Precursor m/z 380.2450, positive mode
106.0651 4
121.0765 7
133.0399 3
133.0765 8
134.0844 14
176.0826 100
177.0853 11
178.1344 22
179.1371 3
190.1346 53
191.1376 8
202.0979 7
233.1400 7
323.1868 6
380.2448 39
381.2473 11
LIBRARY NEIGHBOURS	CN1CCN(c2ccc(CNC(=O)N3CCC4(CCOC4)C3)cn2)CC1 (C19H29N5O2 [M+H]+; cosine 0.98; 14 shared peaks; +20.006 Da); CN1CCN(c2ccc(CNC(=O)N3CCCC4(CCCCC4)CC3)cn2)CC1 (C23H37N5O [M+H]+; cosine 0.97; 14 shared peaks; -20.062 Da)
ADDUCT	[M+H]+
FORMULA	C22H29N5O
FRAGMENTS	190.1346 C11H16N3+, 178.1344 C10H16N3+, 176.0826 C9H10N3O+
SMILES	Cc1ccc2c(c1)CCN(C(=O)NCc1ccc(N3CCN(C)CC3)nc1)C2
INSTRUMENT	Bruker timsTOF Pro 2
COLLISION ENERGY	20/40/60 eV combined
CCS	202.7
